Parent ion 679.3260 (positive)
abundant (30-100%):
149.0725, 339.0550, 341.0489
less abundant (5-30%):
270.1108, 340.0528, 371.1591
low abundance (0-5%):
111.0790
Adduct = [2M+H]+
Formula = C19H21N3O3
Precursor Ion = C38H43N6O6+
Fragments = 149.0725 C8H9N2O+
Smiles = COC(=O)C1Cc2ccccc2CN1C(=O)c1cnn2c1CCCC2
Instrument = Bruker timsTOF Pro 2
Collision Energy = 40 eV
Ccs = 244.1
